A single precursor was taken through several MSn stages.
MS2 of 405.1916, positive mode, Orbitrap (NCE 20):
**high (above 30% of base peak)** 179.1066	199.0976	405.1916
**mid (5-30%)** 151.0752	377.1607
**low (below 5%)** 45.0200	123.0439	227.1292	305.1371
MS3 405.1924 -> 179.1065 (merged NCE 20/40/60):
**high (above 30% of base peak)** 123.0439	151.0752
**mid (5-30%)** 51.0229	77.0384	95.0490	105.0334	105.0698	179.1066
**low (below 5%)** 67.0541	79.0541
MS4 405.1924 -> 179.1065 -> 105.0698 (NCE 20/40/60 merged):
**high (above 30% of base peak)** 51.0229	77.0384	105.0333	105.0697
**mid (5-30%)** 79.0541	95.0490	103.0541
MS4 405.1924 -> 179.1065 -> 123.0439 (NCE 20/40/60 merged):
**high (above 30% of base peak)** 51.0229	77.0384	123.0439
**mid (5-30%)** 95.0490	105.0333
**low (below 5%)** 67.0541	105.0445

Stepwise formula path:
C23H25N4O3+ -(C12H10N4O)-> C11H15O2+ -(C3H6O2)-> C8H9+
C23H25N4O3+ -(C12H10N4O)-> C11H15O2+ -(C4H8)-> C7H7O2+
ADDUCT	[M+H]+
FORMULA	C23H24N4O3
SMILES	O(CC)c1cc(Cc2nc(-c3cccc(-c4ccnn4C)c3)no2)ccc1OCC
NAME	5-[(3,4-DIETHOXYPHENYL)METHYL]-3-[3-(1-METHYL-1H-PYRAZOL-5-YL)PHENYL]-1,2,4-OXADIAZOLE
